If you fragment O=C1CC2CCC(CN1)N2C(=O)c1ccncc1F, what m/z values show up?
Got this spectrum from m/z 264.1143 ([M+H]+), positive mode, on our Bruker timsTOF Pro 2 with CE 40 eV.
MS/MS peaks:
98.0407[100%] = C5H5FN+,125.0715[88%] = C6H9N2O+,124.0199[47%] = C6H3FNO+,82.0659[38%] = C5H8N+,97.0330[21%] = C5H4FN+,80.0506[16%],79.0551[13%],264.1147[13%] = C13H15FN3O2+,141.0466[10%] = C6H6FN2O+,137.0516[8%] = C7H6FN2+,77.0393[8%],97.0771[8%] = C5H9N2+,222.1043[7%] = C11H13FN3O+,96.0252[7%] = C5H3FN+,173.0719[7%],68.0504[6%] = C4H6N+
Ion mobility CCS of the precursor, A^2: 160.6
